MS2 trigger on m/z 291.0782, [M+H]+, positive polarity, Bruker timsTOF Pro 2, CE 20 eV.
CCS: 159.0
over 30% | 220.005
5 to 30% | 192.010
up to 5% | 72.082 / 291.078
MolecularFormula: C12H13F3N2OS
Translate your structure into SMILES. O=C(CSc1ccc(C(F)(F)F)cn1)N1CCCC1
